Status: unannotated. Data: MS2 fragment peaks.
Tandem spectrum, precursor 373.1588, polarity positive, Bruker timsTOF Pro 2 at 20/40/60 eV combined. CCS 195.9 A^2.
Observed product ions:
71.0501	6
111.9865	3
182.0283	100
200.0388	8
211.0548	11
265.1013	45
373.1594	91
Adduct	[M+H]+
Formula	C20H24N2O3S
Name	4-(4-methylphenoxy)-1-[2-(oxolan-2-yl)-1,3-thiazole-4-carbonyl]piperidine
Smiles	Cc1ccc(OC2CCN(C(=O)c3csc(C4CCCO4)n3)CC2)cc1
